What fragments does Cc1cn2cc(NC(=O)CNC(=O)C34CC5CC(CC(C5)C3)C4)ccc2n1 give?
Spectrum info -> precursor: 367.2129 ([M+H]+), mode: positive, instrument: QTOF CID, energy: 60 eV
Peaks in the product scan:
[131.061, 0.04] C8H7N2+
[132.068, 0.06] C8H8N2+
[133.076, 0.06] C8H9N2+
[135.117, 0.11] C10H15+
[148.087, 0.39] C8H10N3+
[149.086, 0.05]
[160.087, 1.00] C9H10N3+
[174.066, 0.21] C9H8N3O+
